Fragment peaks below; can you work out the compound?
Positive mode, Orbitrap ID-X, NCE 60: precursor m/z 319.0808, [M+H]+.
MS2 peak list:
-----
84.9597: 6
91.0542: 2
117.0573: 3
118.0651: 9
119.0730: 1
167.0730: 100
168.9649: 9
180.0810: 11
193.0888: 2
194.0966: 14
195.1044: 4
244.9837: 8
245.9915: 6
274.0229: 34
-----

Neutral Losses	C2H7N (dimethylamine or ethylamine) to 274.0229
Formula	C16H19BrN2
Smiles	CN(C)CCC(c1ccc(Br)cc1)c1ccccn1
Name	Brompheniramine
